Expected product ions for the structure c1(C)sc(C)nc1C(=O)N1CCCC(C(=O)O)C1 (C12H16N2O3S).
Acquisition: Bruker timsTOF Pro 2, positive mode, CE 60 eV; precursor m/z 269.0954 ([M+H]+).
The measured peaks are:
m/z	int
70.996	85
83.967	15
98.990	100
112.022	6
140.017	56
CCS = 156.5
